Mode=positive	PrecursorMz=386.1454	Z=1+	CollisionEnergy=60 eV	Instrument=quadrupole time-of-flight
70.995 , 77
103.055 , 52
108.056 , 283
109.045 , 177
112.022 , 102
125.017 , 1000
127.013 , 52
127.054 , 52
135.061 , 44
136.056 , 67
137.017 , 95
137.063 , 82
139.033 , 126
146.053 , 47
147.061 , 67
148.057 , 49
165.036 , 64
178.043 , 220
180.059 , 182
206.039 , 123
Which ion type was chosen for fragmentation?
[M+H]+
From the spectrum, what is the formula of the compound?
C19H20FN5OS
What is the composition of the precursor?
C19H21FN5OS+
Top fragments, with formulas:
180.059 C8H10N3S+, 178.043 C8H8N3S+, 125.017 C5H5N2S+
Write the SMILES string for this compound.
Cc1nc(-c2cnn(C)c2)sc1C(=O)N1CCNCC1c1cccc(F)c1
